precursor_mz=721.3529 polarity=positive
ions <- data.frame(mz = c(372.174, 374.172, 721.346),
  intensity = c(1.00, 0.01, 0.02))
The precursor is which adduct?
[2M+Na]+
Suggest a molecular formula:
C18H27N3O2S
MS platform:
Bruker timsTOF Pro 2
Which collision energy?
20 eV
CCS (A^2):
261.8
